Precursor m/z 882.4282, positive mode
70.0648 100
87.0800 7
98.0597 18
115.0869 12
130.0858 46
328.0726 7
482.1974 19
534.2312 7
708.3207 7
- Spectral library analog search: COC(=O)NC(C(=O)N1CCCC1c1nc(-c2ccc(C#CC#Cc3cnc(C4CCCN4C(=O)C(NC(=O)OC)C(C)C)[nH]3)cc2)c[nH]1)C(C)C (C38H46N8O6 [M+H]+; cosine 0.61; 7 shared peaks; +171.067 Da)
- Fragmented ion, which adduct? [M+H]+
- Give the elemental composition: C49H55N9O7
- Are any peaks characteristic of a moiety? 70.0648 = pyrrolinium (proline/pyrrolidine immonium)
- Putative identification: Elbasvir
- Translate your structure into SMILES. COC(=O)NC(C(=O)N1CCCC1c1ncc(-c2ccc3c(c2)OC(c2ccccc2)n2c-3cc3cc(-c4cnc(C5CCCN5C(=O)C(NC(=O)OC)C(C)C)[nH]4)ccc32)[nH]1)C(C)C
- Instrument: Orbitrap ID-X
- Energy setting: NCE 20/45/60 merged
